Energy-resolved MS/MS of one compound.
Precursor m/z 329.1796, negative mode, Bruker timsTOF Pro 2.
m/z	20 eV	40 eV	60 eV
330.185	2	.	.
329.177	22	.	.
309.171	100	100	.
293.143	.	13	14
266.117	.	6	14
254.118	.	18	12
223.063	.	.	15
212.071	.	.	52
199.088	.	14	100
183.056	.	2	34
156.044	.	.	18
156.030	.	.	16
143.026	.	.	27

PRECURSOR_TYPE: [M-H]-. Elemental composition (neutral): C18H23FN4O. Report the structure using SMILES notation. CC(C)CC(=O)Nc1cc(-c2nnc3n2CCCCC3)ccc1F.
